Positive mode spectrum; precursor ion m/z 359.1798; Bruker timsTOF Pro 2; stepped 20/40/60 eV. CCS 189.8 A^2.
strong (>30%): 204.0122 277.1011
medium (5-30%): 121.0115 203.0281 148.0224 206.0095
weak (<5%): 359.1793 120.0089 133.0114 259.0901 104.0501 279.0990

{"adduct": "[M+H]+", "neutral_mass": "358.1715", "precursor_ion": "C20H27N2O2S+", "fragments": "277.1011 C14H17N2O2S+, 204.0122 C10H6NO2S+, 203.0281 C10H7N2OS+, 148.0224 C8H6NS+, 120.0089 C6H2NO2+", "formula": "C20H26N2O2S", "name": "N-cyclohexyl-N-(2-methylpropyl)-2-oxo-6-(thiophen-2-yl)-1,2-dihydropyridine-3-carboxamide", "smiles": "CC(C)CN(C(=O)c1ccc(-c2cccs2)[nH]c1=O)C1CCCCC1"}
